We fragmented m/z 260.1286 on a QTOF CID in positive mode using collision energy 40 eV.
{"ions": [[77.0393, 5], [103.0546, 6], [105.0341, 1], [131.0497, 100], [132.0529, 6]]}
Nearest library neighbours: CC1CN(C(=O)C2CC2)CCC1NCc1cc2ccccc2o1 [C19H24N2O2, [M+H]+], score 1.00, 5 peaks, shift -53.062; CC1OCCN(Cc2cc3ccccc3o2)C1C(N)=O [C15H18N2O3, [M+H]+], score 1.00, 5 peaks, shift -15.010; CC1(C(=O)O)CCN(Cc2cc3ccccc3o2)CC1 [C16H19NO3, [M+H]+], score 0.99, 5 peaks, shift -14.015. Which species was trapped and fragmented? [M+H]+. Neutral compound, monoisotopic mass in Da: 259.1208. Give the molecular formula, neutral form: C15H17NO3. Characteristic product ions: 77.0393 = phenyl. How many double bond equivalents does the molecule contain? 8. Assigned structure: CN(Cc1cc2ccccc2o1)CC1CCOC1=O.
